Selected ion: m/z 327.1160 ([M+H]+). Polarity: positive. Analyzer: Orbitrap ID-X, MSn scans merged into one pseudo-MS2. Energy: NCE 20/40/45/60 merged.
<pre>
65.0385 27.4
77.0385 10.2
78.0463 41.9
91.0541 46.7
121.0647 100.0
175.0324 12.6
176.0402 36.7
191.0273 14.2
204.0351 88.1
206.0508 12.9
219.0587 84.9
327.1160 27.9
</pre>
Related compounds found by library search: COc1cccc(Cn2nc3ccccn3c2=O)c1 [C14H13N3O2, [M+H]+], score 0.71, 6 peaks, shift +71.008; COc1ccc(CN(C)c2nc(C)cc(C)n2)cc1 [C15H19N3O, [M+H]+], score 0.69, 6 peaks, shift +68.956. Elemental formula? C18H18N2O2S. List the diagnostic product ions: 91.0541 = benzyl/tropylium; 77.0385 = phenyl. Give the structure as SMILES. COc1ccc(Nc2nc(Cc3cccc(OC)c3)cs2)cc1.
